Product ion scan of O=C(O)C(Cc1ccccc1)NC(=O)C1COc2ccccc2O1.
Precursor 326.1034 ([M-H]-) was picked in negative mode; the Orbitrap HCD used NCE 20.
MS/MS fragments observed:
>30%: 164.0703 [C9H10NO2-]
5-30%: 109.0286 [C6H5O2-] 118.0653 [C8H8N-] 326.1014 [C18H16NO5-]
<5%: 108.0208 [C6H4O2-] 147.0440 [C9H7O2-] 163.0389 [C9H7O3-] 178.0496 [C9H8NO3-]
